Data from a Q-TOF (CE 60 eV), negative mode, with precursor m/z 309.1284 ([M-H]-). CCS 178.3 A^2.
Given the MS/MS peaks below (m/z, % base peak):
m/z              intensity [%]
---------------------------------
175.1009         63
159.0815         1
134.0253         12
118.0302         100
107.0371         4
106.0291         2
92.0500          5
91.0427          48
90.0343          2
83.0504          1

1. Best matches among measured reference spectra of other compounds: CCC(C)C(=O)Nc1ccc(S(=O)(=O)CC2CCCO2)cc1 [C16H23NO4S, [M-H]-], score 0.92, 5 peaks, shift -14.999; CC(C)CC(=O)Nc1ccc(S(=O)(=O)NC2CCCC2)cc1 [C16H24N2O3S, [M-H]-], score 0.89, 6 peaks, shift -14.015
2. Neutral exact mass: 310.1351
3. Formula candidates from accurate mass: C15H22N2O3S (+1.8 ppm), C16H15FN6 (+4.7 ppm), C11H22N2O8 (-6.3 ppm), C8H19FN8O2S (+6.8 ppm), C15H25ClF2S (+7.5 ppm); 37 CHNOPSFCl formulas within 10 ppm
4. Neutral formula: C15H22N2O3S
5. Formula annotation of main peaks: 175.1009 C11H13NO-, 118.0302 C7H4NO-, 92.0500 C6H6N-, 91.0427 C6H5N-
6. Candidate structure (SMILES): CC(C)CC(=O)Nc1ccc(S(=O)(=O)N2CCCC2)cc1
7. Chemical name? 3-methyl-N-[4-(pyrrolidine-1-sulfonyl)phenyl]butanamide
